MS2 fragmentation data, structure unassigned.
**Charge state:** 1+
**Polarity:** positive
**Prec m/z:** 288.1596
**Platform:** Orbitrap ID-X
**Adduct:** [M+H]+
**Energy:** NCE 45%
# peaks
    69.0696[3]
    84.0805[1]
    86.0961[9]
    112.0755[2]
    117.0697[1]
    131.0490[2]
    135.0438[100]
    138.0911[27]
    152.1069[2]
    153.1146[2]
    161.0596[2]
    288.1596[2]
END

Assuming [M+H]+, what neutral mass results? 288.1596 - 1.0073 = 287.1523 Da.
The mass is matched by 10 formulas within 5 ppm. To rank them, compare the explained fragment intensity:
C17H21NO3 +0.6 ppm, 100%
C11H22N5O2P +4.2 ppm, 98%
C7H19F2N7O3 +2.0 ppm, 96%
C10H21N7OS -1.8 ppm, 31%
Tied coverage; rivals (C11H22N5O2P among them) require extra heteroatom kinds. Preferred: C17H21NO3, +0.6 ppm, RDBE 8.
Working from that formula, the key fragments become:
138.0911 C8H12NO+, loss of C9H10O2
135.0438 C8H7O2+, loss of C9H15NO; methylenedioxybenzyl or methoxybenzoyl
86.0961 C5H12N+, loss of C12H10O3
Likely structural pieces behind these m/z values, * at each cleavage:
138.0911 *C=CC(=O)N1CCCCC1
135.0438 *Cc1ccc2c(c1)OCO2
86.0961 *N1CCCCC1
So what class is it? Organoheterocyclic compounds / Benzodioxoles
Record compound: Piperanine [C17H21NO3] c1cc2c(cc1CCC=CC(=O)N1CCCCC1)OCO2
